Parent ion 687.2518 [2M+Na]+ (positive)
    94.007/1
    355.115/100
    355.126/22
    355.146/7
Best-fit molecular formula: C16H20N4O2S. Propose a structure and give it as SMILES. C(=O)(c1ccc(OC)nn1)N1CCCC(c2nc(C)c(C)s2)C1. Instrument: Bruker timsTOF Pro 2. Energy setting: 60 eV. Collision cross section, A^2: 246.5.
